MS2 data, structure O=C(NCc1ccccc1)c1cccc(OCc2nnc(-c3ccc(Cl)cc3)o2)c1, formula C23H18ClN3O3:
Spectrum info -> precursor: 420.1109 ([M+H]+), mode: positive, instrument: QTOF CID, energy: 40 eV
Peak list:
**small peaks [<5%]** 65.0390, 148.0406, 193.0169, 194.0241, 285.0422
**mid-size peaks [5-30%]** 137.0157, 138.9949, 313.0381
**big peaks [>30%]** 91.0547
